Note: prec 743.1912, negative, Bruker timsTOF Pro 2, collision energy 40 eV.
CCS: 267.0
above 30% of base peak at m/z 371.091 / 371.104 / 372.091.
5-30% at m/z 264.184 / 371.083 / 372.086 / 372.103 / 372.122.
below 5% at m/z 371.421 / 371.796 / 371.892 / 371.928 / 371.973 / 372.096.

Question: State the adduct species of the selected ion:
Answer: [2M-H]-
Question: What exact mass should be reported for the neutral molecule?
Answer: 372.0989
Question: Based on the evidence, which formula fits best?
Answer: C18H17ClN4O3
